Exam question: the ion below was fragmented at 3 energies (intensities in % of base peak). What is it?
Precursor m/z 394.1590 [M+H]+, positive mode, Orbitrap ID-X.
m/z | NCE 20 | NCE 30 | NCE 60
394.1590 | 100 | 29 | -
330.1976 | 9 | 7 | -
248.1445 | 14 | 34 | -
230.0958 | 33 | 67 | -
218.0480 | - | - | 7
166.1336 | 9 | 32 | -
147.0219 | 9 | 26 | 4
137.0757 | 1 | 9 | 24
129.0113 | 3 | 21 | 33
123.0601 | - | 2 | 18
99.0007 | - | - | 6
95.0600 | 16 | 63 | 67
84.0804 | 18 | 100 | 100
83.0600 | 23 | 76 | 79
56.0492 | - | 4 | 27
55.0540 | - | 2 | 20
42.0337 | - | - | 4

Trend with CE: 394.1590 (C19H25FN3O3S+) dominant early, 84.0804 (C5H10N+) dominant late.
Q: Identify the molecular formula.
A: C19H24FN3O3S
Q: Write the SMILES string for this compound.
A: Cc1cc(CCC(=O)N2CCC(S(=O)(=O)c3nccn3C)CC2)ccc1F
